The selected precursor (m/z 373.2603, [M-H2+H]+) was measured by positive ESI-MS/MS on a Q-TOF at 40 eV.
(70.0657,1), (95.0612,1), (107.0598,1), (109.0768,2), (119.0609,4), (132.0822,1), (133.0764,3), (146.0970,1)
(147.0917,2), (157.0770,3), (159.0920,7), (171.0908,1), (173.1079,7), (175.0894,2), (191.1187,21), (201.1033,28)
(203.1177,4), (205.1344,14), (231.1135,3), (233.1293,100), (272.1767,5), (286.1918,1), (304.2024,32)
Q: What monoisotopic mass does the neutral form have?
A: 374.2682
Q: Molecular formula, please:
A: C21H34N4O2
Q: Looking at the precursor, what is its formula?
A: C21H33N4O2+
Q: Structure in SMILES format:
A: COCCn1nccc1C12CCC(C1)C2C(=O)NCC(C)(C)N1CCCC1
